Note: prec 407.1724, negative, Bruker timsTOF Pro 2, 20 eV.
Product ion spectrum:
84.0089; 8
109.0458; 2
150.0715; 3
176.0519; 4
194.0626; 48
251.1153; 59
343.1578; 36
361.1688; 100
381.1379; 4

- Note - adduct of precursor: [M+HCOO]-
- Ion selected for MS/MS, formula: C19H24FN4O5-
- Determine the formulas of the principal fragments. 361.1688 C18H22FN4O3-; 343.1578 C18H20FN4O2-; 251.1153 C11H15N4O3-; 194.0626 C10H9FNO2-; 84.0089 C3H2NO2-
- Candidate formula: C18H23FN4O3
- Which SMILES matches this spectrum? c1c(F)cccc1CC(O)CNC(=O)Nc1cnn(CC2CCCO2)c1
